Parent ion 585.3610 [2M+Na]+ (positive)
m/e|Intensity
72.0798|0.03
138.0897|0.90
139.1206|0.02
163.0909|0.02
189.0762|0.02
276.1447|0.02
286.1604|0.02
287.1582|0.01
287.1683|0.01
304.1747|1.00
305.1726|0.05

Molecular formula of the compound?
C13H23N5O2
Substructure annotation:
alcohol, urea
Structure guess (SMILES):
CCn1nc(C)c(CNC(=O)N(CCO)C2CCC2)n1
MS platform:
Bruker timsTOF Pro 2
Energy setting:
60 eV
CCS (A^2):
236.7
